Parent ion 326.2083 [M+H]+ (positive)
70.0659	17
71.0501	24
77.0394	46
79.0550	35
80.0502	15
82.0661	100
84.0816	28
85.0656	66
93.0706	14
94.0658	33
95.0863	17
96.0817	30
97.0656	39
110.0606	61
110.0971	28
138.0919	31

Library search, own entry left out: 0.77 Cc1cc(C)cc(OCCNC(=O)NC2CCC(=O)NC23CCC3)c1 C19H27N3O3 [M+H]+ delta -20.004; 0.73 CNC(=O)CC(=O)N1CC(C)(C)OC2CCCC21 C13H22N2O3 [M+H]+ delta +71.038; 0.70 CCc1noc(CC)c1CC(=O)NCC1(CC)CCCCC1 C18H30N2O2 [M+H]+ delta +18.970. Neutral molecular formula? C16H27N3O4. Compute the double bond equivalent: 5. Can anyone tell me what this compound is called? 1-[2-methoxy-1-(oxolan-2-yl)ethyl]-3-{6-oxo-5-azaspiro[3.5]nonan-9-yl}urea. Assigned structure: COCC(NC(=O)NC1CCC(=O)NC12CCC2)C1CCCO1. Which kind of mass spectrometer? Bruker timsTOF Pro 2. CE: 60 eV. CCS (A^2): 180.5.
